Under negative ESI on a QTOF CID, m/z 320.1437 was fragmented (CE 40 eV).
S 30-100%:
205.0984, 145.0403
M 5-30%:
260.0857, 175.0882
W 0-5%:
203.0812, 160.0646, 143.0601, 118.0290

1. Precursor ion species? [M-H]-
2. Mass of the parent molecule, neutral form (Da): 321.1511
3. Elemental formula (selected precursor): C16H22N3O2S-
4. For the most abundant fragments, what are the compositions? 260.0857 C13H14N3OS-
5. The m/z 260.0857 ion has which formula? C13H14N3OS-
6. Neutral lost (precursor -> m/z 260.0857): C3H8O
7. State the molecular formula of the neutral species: C16H23N3O2S
8. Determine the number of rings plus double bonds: 7
9. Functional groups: alcohol, methoxy, aniline nitrogen, benzene ring
10. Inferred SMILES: c1cc(OC)ccc1C(CCO)Nc1nc(CC(C)C)ns1
